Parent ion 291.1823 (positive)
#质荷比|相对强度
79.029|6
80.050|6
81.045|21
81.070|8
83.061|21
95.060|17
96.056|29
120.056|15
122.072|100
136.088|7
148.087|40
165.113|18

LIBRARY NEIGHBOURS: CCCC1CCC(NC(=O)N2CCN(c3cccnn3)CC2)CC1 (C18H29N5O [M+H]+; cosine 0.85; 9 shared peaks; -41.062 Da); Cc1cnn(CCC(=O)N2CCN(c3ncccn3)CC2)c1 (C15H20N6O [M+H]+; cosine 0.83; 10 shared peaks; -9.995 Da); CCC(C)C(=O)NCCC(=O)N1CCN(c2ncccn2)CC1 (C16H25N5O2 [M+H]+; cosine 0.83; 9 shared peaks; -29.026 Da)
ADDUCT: [M+H]+
CANDIDATE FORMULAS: C12H23FN4O3 (-1.4 ppm), C15H22N4O2 (+2.6 ppm), C10H23ClN8 (+5.5 ppm), C10H22F4N4O (+7.1 ppm), C10H20F2N8 (-9.9 ppm); 12 CHNOPSFCl formulas within 10 ppm
FORMULA: C15H22N4O2
FRAGMENTS: 148.087 C8H10N3+, 122.072 C6H8N3+, 96.056 C4H6N3+, 83.061 C4H7N2+, 81.045 C4H5N2+
SMILES: CC1OCCCC1C(=O)N1CCN(c2cccnn2)CC1
INSTRUMENT: Bruker timsTOF Pro 2
COLLISION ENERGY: 60 eV
CCS: 165.0
